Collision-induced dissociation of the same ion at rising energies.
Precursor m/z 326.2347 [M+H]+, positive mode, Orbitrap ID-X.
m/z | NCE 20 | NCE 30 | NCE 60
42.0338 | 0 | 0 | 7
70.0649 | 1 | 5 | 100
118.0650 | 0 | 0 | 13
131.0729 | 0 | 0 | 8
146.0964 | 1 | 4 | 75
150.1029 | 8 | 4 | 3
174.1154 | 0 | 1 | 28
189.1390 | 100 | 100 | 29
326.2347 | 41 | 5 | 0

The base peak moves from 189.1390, C12H17N2+, at the lowest energy to 70.0649, C4H8N+, at the highest.
1. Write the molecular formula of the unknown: C19H27N5
2. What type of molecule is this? Organoheterocyclic compounds > Diazinanes > Piperazines
3. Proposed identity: Dapiprazole
4. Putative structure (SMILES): Cc1ccccc1N1CCN(CCc2nnc3n2CCCC3)CC1
